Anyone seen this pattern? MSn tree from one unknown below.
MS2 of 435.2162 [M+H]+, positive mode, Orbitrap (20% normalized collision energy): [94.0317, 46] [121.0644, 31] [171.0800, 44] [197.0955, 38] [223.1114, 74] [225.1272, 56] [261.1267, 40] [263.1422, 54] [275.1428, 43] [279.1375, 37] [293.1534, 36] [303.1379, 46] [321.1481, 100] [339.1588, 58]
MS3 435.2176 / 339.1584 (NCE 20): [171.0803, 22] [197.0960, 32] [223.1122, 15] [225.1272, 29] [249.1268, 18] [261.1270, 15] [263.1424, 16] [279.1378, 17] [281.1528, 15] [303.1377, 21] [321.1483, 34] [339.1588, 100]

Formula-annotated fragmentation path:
C24H32FO6+, minus C3H9FO2 gives C21H23O4+
What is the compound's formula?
C24H31FO6
Can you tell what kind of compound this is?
Steroids and steroid derivatives / Hydroxysteroids
Tentative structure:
CC1(C)OC2CC3C4CC(F)C5=CC(=O)C=CC5(C)C4C(O)CC3(C)C2(C(=O)CO)O1
Substance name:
flunisolide
